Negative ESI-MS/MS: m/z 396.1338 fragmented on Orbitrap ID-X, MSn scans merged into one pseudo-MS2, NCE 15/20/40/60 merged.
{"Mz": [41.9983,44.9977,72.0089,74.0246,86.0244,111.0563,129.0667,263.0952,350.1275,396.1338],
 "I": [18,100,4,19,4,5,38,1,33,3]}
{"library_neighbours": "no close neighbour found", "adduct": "[M+HCOO]-", "formula": "C17H22ClN3O3", "fragments": "350.1275 C17H21ClN3O3-, 129.0667 C5H9N2O2-, 111.0563 C5H7N2O-, 74.0246 C2H4NO2-, 41.9983 CNO-", "diagnostic_ions": "41.9983 = cyanate", "smiles": "NC(=O)C1CN(C(=O)NCC2(c3ccc(Cl)cc3)CCC2)CCO1"}
